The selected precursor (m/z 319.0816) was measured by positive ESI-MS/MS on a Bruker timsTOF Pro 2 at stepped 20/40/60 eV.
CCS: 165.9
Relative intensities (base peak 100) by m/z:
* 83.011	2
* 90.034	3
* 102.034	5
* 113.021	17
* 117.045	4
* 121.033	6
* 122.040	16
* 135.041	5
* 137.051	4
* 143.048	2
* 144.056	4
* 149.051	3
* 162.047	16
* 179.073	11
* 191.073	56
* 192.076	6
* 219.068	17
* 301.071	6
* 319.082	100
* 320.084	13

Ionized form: [M+H]+. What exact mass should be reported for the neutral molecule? 318.0740. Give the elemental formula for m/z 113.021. C3H4F3O+. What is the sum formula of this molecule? C12H10F4N4O2. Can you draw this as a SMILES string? O=C(COCC(F)(F)F)Nc1nc(-c2ccccc2F)n[nH]1.
